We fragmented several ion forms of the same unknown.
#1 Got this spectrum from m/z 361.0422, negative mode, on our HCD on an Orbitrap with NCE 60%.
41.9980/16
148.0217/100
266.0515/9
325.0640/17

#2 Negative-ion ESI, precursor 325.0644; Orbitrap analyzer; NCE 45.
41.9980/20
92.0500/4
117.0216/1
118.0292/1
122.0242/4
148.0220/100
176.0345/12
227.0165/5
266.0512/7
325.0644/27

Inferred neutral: 326.0728 from 361.0422 as [M+Cl]-, 326.0717 from 325.0644 as [M-H]-
formula	C17H14N2O3S
fragments	from the [M+Cl]- precursor, 325.0640 C17H13N2O3S-, 266.0515 C15H10N2OS-, 41.9980 CNO-
smiles	COC(=O)c1ccc(NC(=O)c2ccc3nc(C)sc3c2)cc1
